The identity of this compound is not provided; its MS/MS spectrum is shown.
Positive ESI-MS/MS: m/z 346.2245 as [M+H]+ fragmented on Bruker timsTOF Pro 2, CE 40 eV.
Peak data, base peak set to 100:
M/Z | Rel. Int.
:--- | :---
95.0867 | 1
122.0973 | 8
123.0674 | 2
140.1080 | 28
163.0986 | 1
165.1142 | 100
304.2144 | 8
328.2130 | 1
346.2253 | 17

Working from [M+H]+: M = 346.2245 - 1.0073 = 345.2172 Da.
Mass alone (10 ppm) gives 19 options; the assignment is C18H27N5O2, error +2.2 ppm, RDBE 8.
Candidate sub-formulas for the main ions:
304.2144 C16H26N5O+, loss of ketene (C2H2O)
165.1142 C8H13N4+, loss of C10H15NO2
140.1080 C8H14NO+, loss of C10H14N4O
122.0973 C8H12N+, loss of C10H16N4O2
Explained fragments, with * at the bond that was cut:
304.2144 *N1CCC(CCC(=O)Nc2cncnc2N2CCCC2)CC1
165.1142 *Nc1cncnc1N1CCCC1
140.1080 *CC1CCN(C(C)=O)CC1
ID: CC(=O)N1CCC(CCC(=O)Nc2cncnc2N2CCCC2)CC1  FORMULA: C18H27N5O2
